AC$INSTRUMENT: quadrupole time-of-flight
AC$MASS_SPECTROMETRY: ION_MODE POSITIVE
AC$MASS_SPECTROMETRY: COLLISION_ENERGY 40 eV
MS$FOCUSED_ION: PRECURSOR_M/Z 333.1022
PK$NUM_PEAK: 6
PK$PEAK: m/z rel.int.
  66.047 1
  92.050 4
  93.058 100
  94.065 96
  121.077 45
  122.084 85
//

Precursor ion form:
[M+H]+
So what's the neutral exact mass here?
332.0943
Precursor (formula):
C15H17N4O3S+
Interpreted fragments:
122.084 C7H10N2+, 121.077 C7H9N2+, 94.065 C6H8N+, 93.058 C6H7N+, 92.050 C6H6N+
What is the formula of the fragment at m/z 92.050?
C6H6N+
Proposed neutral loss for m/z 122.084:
C8H7N2O3S
Deduce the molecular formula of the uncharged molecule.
C15H16N4O3S
Sum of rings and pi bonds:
10
Does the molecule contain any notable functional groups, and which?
aniline nitrogen; sulfonamide; pyridine
In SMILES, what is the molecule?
CCc1noc2ncc(S(=O)(=O)N(C)c3cccc(C)n3)cc12
